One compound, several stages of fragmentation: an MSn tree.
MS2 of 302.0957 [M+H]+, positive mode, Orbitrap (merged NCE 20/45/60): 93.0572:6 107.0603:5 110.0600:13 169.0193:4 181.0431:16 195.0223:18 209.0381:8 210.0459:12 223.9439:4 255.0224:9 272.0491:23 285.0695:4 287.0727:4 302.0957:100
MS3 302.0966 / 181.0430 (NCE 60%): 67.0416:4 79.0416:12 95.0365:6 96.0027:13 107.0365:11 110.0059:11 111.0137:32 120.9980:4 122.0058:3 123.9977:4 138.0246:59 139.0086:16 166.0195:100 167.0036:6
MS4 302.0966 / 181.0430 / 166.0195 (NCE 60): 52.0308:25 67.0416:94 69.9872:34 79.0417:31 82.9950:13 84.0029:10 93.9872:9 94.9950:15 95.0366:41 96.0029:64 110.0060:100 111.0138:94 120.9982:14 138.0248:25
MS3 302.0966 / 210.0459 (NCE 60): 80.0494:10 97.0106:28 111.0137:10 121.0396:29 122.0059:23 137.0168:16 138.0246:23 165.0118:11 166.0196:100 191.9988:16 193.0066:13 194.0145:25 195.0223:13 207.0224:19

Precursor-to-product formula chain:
C15H16N3O2S+, minus C7H7NO gives C8H9N2OS+, minus CH3 gives C7H6N2OS+
C15H16N3O2S+, minus C6H6N gives C9H10N2O2S+
FORMULA	C15H15N3O2S
SMILES	COc1ccc(OC)c2sc(NCc3ccccn3)nc12
